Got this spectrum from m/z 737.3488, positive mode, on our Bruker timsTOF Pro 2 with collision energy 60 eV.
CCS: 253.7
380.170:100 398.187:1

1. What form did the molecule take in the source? [2M+Na]+
2. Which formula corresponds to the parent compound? C18H23N5O3
